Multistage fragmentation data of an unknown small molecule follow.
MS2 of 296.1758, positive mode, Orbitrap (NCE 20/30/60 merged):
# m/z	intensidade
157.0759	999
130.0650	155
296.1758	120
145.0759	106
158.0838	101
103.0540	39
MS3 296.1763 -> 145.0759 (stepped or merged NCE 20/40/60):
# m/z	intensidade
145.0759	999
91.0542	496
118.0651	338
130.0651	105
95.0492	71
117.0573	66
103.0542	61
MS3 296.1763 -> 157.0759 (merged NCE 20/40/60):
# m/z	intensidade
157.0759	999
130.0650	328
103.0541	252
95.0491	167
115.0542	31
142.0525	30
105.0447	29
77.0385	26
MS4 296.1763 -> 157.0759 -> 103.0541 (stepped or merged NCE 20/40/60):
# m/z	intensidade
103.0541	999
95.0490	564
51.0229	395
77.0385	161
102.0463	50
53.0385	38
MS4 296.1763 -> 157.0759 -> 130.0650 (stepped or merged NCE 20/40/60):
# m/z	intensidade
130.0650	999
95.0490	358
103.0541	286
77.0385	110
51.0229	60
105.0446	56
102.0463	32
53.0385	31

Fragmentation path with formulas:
C18H22N3O+ -(C9H13NO)-> C9H9N2+
C18H22N3O+ -(C8H13NO)-> C10H9N2+ -(C2H2N2)-> C8H7+
C18H22N3O+ -(C8H13NO)-> C10H9N2+ -(CHN)-> C9H8N+
Which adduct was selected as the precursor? [M+H]+
What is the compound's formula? C18H21N3O
Please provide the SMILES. O=C(NCc1ccc(-c2cnc[nH]2)cc1)C1CC12CCCC2
